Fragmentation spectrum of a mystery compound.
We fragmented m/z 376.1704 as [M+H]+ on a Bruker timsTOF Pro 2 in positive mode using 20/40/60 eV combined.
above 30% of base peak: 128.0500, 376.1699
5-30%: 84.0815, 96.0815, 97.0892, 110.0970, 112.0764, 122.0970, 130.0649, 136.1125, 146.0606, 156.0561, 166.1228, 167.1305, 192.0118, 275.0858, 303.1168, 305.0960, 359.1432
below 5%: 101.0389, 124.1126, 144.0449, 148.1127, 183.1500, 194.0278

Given [M+H]+, one obtains M = 376.1704 - 1.0073 = 375.1631 Da.
Formula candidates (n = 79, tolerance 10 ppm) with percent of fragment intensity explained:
C14H20F3N7O2 +0.2 ppm, 76%
C27H21NO +2.2 ppm, 90%
C19H22F5NO +2.6 ppm, 90%
C17H19F2N7O +3.2 ppm, 93%
C19H25N3O3S +3.9 ppm, 100%
Taking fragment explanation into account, C19H25N3O3S ranks highest (+3.9 ppm; RDBE 9).
Subformula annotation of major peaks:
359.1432 C19H23N2O3S+, loss of ammonia (H3N)
275.0858 C14H15N2O2S+, loss of C5H11NO
167.1305 C10H17NO+, loss of C9H9N2O2S
166.1228 C10H16NO+, loss of C9H10N2O2S
128.0500 C9H6N+, loss of C10H20N2O3S
Formula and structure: C19H25N3O3S; NC1CCOC(C2CCCCN2S(=O)(=O)c2cccc3cnccc23)C1
